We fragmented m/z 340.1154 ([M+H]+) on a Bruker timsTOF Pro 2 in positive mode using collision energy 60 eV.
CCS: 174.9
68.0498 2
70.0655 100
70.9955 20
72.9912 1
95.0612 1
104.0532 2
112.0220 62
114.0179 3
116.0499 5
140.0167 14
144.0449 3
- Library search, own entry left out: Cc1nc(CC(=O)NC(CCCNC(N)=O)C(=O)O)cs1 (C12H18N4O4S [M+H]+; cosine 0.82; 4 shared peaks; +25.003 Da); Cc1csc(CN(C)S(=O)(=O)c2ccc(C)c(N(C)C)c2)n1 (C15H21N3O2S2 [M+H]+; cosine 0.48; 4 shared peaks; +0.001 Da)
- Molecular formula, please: C15H21N3O2S2
- Can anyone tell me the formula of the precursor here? C15H22N3O2S2+
- Is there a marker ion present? 70.0655 = pyrrolinium (proline/pyrrolidine immonium)
- Note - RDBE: 7
- Functional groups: amide; thioether; pyrrolidine; thiazole
- 2D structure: N1(C(=O)Cc2csc(C)n2)CCCC1C(=O)N1CCSCC1
